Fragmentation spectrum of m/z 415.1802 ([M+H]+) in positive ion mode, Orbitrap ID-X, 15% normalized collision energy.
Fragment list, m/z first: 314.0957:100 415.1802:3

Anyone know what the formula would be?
C21H26N4O3S
2D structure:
c1(=O)nc(SCC(=O)NCC2CCCO2)c2c(n1Cc1ccncc1)CCCC2
